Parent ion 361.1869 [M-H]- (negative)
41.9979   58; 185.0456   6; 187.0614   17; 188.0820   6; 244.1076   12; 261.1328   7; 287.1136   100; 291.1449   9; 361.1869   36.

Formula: C18H26N4O4
Diagnostic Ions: 41.9979 = cyanate
Smiles: CC(C)C(=O)Nc1ncccc1C(=O)NC1CN(C(=O)OC(C)(C)C)C1
Instrument: Orbitrap ID-X
Collision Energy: 20% (normalized)
